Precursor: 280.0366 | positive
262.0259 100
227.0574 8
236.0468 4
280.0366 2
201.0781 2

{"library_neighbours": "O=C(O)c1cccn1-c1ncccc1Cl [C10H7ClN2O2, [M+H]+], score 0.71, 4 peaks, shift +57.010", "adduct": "[M+H]+", "candidate_formulas": "C7H2F5N7 (+0.5 ppm), C13H10ClNO4 (-1.8 ppm), C8H10ClF4NO3 (+2.8 ppm), C6H16Cl2N3O3P (-4.7 ppm); 20 CHNOPSFCl formulas within 5 ppm", "formula": "C13H10ClNO4", "rdbe": "9", "smiles": "O=C(O)c1c[nH]cc1-c1cc(Cl)c2c(c1)OCCO2", "instrument": "Orbitrap ID-X", "collision_energy": "NCE 20%"}
